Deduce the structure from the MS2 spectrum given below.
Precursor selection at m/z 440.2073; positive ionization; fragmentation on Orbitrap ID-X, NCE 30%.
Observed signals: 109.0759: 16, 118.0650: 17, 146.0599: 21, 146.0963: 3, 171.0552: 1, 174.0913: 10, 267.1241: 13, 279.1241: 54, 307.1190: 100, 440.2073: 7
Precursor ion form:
[M+H]+
Calculated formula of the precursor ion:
C26H26N5O2+
Determine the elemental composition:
C26H25N5O2
Number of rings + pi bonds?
17
Predicted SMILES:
Cc1cc(C)n(-c2nc(-c3ccccc3)cc(=O)n2CC(=O)N2CCCc3ccccc32)n1
